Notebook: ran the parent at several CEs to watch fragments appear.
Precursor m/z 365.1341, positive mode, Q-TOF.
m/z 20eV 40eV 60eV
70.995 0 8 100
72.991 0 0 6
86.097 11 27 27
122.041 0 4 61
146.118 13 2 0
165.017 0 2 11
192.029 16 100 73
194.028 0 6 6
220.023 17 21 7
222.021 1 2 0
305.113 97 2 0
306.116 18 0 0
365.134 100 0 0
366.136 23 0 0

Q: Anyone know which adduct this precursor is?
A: [M+H]+
Q: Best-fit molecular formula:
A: C18H21FN2O3S
Q: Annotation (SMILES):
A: COC(=O)C(CC(C)C)NC(=O)Cc1csc(-c2ccc(F)cc2)n1
